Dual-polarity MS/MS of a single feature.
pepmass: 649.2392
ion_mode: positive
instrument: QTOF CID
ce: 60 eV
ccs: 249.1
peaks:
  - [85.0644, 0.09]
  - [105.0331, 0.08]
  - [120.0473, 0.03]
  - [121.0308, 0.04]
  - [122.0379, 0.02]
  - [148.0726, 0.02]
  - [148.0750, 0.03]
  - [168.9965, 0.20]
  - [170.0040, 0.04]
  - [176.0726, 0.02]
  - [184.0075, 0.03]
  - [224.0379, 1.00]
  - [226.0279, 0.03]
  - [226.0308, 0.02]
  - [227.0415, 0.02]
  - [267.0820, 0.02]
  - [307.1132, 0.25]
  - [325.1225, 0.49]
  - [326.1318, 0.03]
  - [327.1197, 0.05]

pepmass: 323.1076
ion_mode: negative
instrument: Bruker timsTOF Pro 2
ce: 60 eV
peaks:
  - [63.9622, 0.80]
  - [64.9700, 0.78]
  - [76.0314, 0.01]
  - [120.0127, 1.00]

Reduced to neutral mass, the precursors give 324.1160 from 649.2392 as [2M+H]+, 324.1149 from 323.1076 as [M-H]-.
FORMULA: C15H20N2O4S
FRAGMENTS: from the [M-H]- precursor, 120.0127 C3H6NO2S-, 64.9700 HO2S-, 63.9622 O2S-
NAME: N-(oxan-3-yl)-3-[(prop-2-en-1-yl)sulfamoyl]benzamide
SMILES: c1cc(C(=O)NC2CCCOC2)cc(S(=O)(=O)NCC=C)c1
